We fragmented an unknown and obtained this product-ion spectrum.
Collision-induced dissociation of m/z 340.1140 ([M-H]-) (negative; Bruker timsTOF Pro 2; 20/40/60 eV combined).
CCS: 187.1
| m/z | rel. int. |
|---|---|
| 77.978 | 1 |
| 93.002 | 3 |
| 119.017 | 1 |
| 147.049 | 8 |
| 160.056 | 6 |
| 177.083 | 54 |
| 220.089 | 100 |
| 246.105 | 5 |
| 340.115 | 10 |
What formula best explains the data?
C15H20FN3O3S
In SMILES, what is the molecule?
CC(CS(C)(=O)=O)NC(=O)NCCc1c[nH]c2ccc(F)cc12
Best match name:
1-[2-(5-fluoro-1H-indol-3-yl)ethyl]-3-(1-methanesulfonylpropan-2-yl)urea
